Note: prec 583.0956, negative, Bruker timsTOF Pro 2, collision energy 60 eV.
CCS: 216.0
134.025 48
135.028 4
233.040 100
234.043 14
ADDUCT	[2M-H]-
FORMULA	C13H12N2O4S
SMILES	Cc1ncsc1C(=O)Nc1cccc(OCC(=O)O)c1
NAME	2-[3-(4-methyl-1,3-thiazole-5-amido)phenoxy]acetic acid
